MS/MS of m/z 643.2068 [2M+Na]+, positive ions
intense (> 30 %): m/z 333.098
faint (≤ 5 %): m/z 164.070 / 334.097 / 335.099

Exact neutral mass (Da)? 310.1084
Provide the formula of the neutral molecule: C15H19ClN2O3
Which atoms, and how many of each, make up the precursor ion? C30H38Cl2N4NaO6+
Top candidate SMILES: N1(C(C)=O)CCCC(O)(C(=O)NCc2ccccc2Cl)C1
Instrument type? Bruker timsTOF Pro 2
CE: 60 eV
CCS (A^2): 236.2
